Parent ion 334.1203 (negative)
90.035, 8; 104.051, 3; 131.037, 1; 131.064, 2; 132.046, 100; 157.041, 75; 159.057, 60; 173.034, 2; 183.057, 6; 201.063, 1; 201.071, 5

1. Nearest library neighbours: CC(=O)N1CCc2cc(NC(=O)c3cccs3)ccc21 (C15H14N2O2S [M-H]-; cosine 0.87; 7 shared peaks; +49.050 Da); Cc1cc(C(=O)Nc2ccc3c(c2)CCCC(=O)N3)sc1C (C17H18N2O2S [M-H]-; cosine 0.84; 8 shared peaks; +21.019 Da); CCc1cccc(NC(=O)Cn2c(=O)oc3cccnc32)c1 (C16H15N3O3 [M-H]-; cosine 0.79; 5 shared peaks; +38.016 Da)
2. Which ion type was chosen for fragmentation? [M-H]-
3. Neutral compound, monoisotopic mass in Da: 335.1270
4. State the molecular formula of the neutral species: C19H17N3O3
5. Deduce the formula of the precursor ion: C19H16N3O3-
6. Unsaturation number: 13
7. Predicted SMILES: Cc1ccc2oc(C(=O)Nc3ccc4c(c3)CCCC(=O)N4)cc2n1
8. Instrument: Bruker timsTOF Pro 2
9. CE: 60 eV
10. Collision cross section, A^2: 191.1
